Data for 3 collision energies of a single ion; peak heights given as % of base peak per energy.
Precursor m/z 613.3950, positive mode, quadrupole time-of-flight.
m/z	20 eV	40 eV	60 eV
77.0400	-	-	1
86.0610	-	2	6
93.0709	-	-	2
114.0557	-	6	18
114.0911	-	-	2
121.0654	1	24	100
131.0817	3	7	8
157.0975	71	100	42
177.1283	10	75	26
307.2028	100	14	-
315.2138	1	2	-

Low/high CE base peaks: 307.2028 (C17H27N2O3+) / 121.0654 (C8H9O+).
1. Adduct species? [2M+H]+
2. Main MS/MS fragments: 307.2028 C17H27N2O3+, 177.1283 C12H17O+, 157.0975 C7H13N2O2+, 121.0654 C8H9O+, 114.0557 C5H8NO2+
3. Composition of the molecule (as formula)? C17H26N2O3
4. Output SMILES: CC(C)COc1ccc(C(C)NC(=O)N2CCCCO2)cc1
